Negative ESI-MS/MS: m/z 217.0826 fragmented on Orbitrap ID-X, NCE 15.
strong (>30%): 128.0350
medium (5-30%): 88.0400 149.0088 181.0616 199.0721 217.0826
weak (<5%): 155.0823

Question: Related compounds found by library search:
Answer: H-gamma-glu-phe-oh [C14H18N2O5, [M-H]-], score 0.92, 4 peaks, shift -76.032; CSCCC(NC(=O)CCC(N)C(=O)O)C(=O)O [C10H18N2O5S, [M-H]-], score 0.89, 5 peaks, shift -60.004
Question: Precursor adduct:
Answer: [M-H]-
Question: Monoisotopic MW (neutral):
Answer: 218.0903
Question: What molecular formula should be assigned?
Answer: C8H14N2O5
Question: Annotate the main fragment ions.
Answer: 199.0721 C8H11N2O4-, 181.0616 C8H9N2O3-, 155.0823 C7H11N2O2-, 128.0350 C5H6NO3-, 88.0400 C3H6NO2-
Question: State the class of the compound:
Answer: Organic acids and derivatives > Carboxylic acids and derivatives > Amino acids, peptides, and analogues
Question: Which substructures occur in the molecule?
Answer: carboxylic acid; amide; primary amine
Question: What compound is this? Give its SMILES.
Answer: CC(NC(=O)CCC(N)C(=O)O)C(=O)O
Question: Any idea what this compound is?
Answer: Gamma-Glutamylalanine
